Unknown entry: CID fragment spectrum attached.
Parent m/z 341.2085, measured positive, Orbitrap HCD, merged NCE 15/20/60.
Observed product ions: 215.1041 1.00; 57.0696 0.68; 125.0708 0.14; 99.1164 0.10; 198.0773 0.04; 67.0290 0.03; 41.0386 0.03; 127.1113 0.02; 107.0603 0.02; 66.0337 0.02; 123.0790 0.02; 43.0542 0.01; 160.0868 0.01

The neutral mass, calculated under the [M+H]+ assumption, is 341.2085 - 1.0073 = 340.2012 Da.
The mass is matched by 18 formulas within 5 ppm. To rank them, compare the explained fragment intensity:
C18H24N6O +0.2 ppm, 100%
C14H29FN2O6 +0.8 ppm, 89%
C15H33FN2OS2 -1.8 ppm, 89%
C20H27F3O -0.5 ppm, 87%
C15H33O6P -0.7 ppm, 87%
Top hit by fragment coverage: C18H24N6O [+0.2 ppm, RDBE 10]
Main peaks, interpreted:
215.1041 C10H11N6+, loss of C8H14O
198.0773 C10H8N5+, loss of C8H17NO
99.1164 C7H15+, loss of C11H10N6O
57.0696 C4H9+, loss of C14H16N6O; butyl cation
For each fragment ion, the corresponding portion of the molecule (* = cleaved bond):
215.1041 *Nc1c(C#N)cnn1-c1nc(C)cc(C)n1
198.0773 *c1c(C#N)cnn1-c1nc(C)cc(C)n1
99.1164 *C(CCC)CCC
Conclusion: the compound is CCCC(CCC)C(=O)Nc1c(C#N)cnn1-c1nc(C)cc(C)n1, formula C18H24N6O.
